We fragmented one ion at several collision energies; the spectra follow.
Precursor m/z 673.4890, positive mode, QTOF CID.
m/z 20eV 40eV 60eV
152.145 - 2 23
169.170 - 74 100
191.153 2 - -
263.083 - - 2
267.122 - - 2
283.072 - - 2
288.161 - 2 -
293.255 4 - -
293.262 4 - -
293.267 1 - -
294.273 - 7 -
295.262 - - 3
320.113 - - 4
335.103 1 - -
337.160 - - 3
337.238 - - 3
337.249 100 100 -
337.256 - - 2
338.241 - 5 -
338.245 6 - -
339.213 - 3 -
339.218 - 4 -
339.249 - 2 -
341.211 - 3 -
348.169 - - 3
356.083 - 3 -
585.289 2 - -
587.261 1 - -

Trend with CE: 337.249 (C19H33N2O3+) dominant early, 169.170 (C10H21N2+) dominant late.
Q: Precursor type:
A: [2M+H]+
Q: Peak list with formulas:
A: 337.249 C19H33N2O3+, 169.170 C10H21N2+, 152.145 C10H18N+
Q: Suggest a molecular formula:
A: C19H32N2O3
Q: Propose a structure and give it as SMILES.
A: O=C(O)C1(C(=O)NCC2CCN(CC3CC3)CC2)CCCCCC1
